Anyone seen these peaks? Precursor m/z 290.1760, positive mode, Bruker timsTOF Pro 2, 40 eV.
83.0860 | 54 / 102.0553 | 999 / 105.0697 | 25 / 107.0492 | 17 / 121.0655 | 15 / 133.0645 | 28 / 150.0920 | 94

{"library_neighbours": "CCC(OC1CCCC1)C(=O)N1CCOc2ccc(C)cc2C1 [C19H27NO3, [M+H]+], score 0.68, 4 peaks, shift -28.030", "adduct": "[M+H]+", "neutral_mass": "289.1678", "formula": "C17H23NO3", "rdbe": "7", "smiles": "C(OC1CCCCC1)C(=O)N1CCOc2ccccc2C1"}
